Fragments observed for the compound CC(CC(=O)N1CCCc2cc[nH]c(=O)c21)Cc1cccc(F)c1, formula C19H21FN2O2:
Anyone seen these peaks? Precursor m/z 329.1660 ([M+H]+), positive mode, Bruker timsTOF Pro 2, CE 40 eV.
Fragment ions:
109.0451;8 C7H6F+
123.0556;11 C6H7N2O+
133.0766;6
151.0871;100 C8H11N2O+
153.1030;3
161.0763;2 C11H10F+
